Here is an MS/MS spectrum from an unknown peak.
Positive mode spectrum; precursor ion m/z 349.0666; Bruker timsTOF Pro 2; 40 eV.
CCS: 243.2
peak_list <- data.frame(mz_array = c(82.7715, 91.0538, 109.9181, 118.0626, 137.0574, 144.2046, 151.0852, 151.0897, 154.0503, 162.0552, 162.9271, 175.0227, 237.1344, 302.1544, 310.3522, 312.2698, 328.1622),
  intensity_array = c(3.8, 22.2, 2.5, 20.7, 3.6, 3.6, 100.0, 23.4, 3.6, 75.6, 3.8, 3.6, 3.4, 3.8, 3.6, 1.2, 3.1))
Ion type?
[M+H]+
What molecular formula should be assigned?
C13H14F2N2O5S
Best-matching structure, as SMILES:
O=C1OCCN1c1ccc(S(=O)(=O)N2CC(OC(F)F)C2)cc1
